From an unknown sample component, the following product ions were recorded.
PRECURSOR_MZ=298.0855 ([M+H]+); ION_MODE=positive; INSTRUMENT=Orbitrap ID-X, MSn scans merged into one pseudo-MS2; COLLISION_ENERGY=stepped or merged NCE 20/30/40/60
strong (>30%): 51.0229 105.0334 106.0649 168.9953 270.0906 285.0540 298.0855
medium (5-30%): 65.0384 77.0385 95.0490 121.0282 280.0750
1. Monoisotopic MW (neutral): 297.0783
2. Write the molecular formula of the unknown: C12H15N3O4S
3. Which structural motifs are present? amide, lactam, sulfonamide, benzene ring, piperazine
4. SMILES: CNC(=O)c1cccc(S(=O)(=O)N2CCNC(=O)C2)c1
